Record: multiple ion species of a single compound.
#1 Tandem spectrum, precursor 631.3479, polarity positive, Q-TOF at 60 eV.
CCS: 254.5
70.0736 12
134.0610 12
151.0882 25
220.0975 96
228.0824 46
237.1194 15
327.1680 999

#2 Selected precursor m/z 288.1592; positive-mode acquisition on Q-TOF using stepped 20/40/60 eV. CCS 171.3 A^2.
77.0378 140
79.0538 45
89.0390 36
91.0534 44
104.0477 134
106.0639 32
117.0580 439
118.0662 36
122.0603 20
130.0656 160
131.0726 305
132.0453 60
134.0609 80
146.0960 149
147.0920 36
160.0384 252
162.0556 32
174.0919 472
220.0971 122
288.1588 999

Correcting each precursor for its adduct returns 304.1793 from 631.3479 as [2M+Na]+, 304.1785 from 288.1592 as [M+H-NH3]+.
{"formula": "C17H24N2O3", "fragments": "from the [2M+Na]+ precursor, 327.1680 C17H24N2NaO3+, 220.0975 C12H14NO3+", "smiles": "CCC(OC1CCCC1)C(=O)Nc1cc(C(N)=O)ccc1C", "name": "3-[2-(cyclopentyloxy)butanamido]-4-methylbenzamide"}
